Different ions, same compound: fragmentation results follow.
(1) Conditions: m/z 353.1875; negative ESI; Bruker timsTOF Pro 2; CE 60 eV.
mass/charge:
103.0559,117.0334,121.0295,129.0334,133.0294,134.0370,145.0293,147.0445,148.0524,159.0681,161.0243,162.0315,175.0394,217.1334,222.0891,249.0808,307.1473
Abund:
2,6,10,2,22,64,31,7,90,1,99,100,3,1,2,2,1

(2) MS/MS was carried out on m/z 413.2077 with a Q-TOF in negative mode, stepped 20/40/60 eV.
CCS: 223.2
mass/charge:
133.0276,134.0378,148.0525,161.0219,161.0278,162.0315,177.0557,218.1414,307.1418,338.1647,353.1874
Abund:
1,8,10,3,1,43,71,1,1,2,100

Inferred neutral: 354.1948 from 353.1875 as [M-H]-; 354.1938 from 413.2077 as [M+CH3COO]-
FORMULA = C21H26N2O3
FRAGMENTS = from the [M+CH3COO]- precursor, 353.1874 C21H25N2O3-; 177.0557 C10H9O3-; 148.0525 C9H8O2-; 134.0378 C8H6O2-
NAME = N-{4-[2-(dimethylamino)ethyl]phenyl}-6-methoxy-3,4-dihydro-2H-1-benzopyran-3-carboxamide
SMILES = COc1ccc2c(c1)CC(C(=O)Nc1ccc(CCN(C)C)cc1)CO2
